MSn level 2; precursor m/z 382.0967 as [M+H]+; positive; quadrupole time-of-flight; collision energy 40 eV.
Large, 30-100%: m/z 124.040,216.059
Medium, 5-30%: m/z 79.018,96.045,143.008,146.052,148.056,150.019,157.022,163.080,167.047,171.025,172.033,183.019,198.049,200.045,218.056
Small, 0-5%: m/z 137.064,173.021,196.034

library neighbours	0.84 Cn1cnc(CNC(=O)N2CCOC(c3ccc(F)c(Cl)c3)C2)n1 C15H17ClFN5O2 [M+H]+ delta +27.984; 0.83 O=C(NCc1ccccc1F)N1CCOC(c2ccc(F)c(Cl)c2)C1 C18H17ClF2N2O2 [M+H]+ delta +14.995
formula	C17H17ClFN3O4
smiles	NC(=O)c1ccc(CNC(=O)N2CCOC(c3ccc(F)c(Cl)c3)C2)o1
